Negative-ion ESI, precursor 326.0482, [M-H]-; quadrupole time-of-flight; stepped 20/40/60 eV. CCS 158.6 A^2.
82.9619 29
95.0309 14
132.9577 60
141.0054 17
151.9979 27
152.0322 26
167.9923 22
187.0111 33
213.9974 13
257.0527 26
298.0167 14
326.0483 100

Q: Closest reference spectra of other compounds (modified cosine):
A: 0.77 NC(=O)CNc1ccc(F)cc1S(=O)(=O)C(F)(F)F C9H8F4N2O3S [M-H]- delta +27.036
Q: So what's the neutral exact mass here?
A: 327.0552
Q: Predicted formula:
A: C12H13F4NO3S
Q: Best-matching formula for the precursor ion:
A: C12H12F4NO3S-
Q: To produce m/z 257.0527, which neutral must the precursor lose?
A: CF3
Q: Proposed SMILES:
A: O=S(=O)(c1cc(F)ccc1NCC1(O)CCC1)C(F)(F)F
